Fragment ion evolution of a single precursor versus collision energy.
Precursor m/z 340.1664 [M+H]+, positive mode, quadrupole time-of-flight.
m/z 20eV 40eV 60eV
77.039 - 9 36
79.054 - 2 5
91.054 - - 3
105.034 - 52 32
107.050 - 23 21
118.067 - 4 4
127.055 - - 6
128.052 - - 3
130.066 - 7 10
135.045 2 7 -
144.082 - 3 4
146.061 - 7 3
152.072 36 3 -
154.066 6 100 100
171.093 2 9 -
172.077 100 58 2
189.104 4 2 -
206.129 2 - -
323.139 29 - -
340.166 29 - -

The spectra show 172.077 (C11H10NO+) as the strongest signal at low energy, with 154.066 (C11H8N+) taking its place at high energy.
- So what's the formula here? C19H21N3O3
- Compound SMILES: NC(=O)c1ccccc1N1CCC(NC(=O)Cc2ccccc2O)C1
